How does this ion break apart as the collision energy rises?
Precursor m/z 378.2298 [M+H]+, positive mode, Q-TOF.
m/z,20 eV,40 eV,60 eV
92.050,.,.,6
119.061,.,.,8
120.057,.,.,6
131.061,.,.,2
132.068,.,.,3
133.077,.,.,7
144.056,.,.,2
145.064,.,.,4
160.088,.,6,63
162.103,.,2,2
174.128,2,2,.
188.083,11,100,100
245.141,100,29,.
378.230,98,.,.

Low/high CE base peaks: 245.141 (C13H17N4O+) / 188.083 (C10H10N3O+).
FORMULA: C22H27N5O
SMILES: Cc1nc2c(cc1C(=O)NCC(C)N1CCc3ccccc3C1)c(C)nn2C
